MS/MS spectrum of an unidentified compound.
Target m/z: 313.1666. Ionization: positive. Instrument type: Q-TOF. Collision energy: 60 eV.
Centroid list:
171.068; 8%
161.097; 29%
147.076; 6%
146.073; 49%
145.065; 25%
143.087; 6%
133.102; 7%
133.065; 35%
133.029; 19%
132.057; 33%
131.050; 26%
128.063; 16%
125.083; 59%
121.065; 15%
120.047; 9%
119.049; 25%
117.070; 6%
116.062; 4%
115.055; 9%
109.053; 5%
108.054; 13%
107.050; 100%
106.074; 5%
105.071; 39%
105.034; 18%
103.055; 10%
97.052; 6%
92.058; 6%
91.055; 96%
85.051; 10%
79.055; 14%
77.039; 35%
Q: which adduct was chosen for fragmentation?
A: [M+H]+
Q: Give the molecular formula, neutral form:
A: C17H20N4O2
Q: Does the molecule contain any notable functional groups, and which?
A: amide, benzene ring
Q: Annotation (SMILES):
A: CC1(C)CC(C(=O)Nc2nncn2C2CC2)c2ccccc2O1
Q: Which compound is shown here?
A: N-(4-cyclopropyl-4H-1,2,4-triazol-3-yl)-2,2-dimethyl-3,4-dihydro-2H-1-benzopyran-4-carboxamide
